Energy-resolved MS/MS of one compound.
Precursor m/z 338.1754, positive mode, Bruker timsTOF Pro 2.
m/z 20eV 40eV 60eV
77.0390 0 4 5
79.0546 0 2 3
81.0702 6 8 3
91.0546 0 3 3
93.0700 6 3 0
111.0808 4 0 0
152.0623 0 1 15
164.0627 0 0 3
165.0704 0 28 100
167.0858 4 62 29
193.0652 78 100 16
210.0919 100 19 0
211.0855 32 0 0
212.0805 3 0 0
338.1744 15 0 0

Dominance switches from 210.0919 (C14H12NO+) to 165.0704 (C13H9+) across the collision energy range.
{"adduct": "[M+H]+", "fragments": "210.0919 C14H12NO+, 193.0652 C14H9O+, 167.0858 C13H11+, 165.0704 C13H9+, 152.0623 C12H8+", "formula": "C21H23NO3", "smiles": "O=C(NC1(CCO)CCOCC1)c1ccc2c(c1)Cc1ccccc1-2", "name": "N-[4-(2-hydroxyethyl)oxan-4-yl]-9H-fluorene-2-carboxamide"}
